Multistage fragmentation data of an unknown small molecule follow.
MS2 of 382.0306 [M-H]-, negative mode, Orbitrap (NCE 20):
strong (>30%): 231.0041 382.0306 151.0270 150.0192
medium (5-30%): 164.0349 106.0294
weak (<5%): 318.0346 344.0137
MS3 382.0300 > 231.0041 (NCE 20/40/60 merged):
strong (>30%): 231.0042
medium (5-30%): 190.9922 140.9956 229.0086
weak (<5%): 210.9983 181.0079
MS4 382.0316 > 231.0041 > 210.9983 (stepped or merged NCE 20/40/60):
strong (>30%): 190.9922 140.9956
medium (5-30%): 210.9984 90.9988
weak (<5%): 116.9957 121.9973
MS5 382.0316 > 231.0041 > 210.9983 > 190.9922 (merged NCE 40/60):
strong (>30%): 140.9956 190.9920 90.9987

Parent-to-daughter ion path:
C15H7F7NO3- -(C7H5NO3)-> C8H2F7- -(FH)-> C8HF6-
1. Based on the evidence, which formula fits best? C15H8F7NO3
2. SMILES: O=C(O)c1cc(NCc2c(F)c(F)c(C(F)(F)F)c(F)c2F)ccc1O
3. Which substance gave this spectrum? Nelonemdaz
